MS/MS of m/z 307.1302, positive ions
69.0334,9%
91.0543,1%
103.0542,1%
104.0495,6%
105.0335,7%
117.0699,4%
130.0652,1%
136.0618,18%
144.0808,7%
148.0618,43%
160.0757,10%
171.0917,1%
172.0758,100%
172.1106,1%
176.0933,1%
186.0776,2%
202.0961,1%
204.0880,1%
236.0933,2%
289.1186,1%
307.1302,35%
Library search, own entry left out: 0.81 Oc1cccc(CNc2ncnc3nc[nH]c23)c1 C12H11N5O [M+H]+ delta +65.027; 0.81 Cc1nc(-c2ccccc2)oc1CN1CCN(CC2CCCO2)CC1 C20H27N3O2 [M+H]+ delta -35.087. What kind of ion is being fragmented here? [M+H]+. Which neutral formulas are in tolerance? C16H14N6O (0.0 ppm), C8H16ClFN10 (-0.9 ppm), C16H22N2S2 (+1.6 ppm), C15H27ClS2 (-4.4 ppm); 21 CHNOPSFCl formulas within 5 ppm. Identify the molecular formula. C16H14N6O. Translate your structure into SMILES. c1ccc(-c2nc(CCNc3ncnc4[nH]ncc34)co2)cc1. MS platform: Orbitrap ID-X. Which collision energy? 30% (normalized).
